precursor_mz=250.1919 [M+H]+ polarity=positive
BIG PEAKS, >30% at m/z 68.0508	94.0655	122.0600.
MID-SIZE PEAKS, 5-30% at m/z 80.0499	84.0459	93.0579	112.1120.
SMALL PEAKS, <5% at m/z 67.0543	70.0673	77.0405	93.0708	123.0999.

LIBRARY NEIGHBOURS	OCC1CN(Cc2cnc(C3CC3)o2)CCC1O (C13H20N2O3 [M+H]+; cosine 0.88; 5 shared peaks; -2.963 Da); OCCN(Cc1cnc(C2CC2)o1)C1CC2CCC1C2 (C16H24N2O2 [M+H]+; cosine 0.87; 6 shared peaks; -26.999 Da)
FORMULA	C14H23N3O
PRECURSOR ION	C14H24N3O+
SMILES	CC1CCNCCC1NCc1cnc(C2CC2)o1
NAME	N-[(2-cyclopropyl-1,3-oxazol-5-yl)methyl]-5-methylazepan-4-amine
INSTRUMENT	Bruker timsTOF Pro 2
COLLISION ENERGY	60 eV
CCS	162.7
